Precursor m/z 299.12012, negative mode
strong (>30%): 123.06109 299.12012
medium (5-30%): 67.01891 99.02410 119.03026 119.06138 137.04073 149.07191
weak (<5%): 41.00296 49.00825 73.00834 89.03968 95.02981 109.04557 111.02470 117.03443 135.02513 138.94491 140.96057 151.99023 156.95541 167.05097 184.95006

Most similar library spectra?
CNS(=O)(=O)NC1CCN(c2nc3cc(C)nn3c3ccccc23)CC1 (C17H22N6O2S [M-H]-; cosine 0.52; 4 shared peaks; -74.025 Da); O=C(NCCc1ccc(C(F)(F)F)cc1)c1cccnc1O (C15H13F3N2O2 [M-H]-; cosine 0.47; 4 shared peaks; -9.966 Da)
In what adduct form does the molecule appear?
[M-H]-
Provide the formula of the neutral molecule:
C17H17FN2O2
Compound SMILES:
CC(C(=O)Nc1cnc2c(c1)COCC2)c1cccc(F)c1
Which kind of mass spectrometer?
Orbitrap ID-X, MSn scans merged into one pseudo-MS2
Energy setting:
stepped or merged NCE 20/30/40/60
